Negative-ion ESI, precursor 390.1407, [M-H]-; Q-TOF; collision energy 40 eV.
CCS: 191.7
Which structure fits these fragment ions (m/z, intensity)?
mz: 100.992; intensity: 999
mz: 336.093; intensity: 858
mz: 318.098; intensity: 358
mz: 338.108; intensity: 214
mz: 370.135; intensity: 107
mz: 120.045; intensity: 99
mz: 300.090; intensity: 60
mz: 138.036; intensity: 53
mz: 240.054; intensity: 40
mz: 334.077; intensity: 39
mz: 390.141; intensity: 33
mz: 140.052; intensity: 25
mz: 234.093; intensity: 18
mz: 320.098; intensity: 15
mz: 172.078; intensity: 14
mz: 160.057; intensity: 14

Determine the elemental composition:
C17H24ClF2N3O3
Annotated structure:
COC1(C(=O)NC2CC(Cn3cc(Cl)cn3)CC2O)CCC(F)(F)CC1
